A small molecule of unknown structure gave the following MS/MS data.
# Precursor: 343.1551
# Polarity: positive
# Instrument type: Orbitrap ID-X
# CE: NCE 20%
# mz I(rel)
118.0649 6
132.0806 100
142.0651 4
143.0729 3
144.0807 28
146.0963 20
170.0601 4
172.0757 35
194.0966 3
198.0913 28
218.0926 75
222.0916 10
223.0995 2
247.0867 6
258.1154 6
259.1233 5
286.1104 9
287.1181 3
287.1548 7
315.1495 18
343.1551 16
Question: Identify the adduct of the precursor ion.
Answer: [M+H]+
Question: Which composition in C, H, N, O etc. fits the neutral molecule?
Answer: C21H18N4O
Question: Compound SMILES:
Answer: CCc1c(C(=O)Nc2ccc3ccccc3c2)nnn1-c1ccccc1
